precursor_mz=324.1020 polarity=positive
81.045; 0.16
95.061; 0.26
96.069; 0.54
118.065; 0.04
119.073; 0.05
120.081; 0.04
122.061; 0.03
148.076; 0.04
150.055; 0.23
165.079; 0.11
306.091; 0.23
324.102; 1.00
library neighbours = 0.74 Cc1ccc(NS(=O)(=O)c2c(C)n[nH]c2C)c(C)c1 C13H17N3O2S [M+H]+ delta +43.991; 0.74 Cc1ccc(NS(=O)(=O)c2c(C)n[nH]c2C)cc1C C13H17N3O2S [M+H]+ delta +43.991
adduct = [M+H]+
candidate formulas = C7H14F5N7S (-1.3 ppm), C12H11F2N7O2 (+1.5 ppm), C14H17N3O4S (+2.3 ppm), C12H19FNO6P (+4.1 ppm), C10H17N3O9 (-5.4 ppm); 65 CHNOPSFCl formulas within 10 ppm
formula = C14H17N3O4S
precursor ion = C14H18N3O4S+
smiles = O=S(=O)(Nc1cc(C(=O)O)ccc1CC)c1cnc(C)n1C
instrument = Bruker timsTOF Pro 2
collision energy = 20/40/60 eV combined
ccs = 168.9
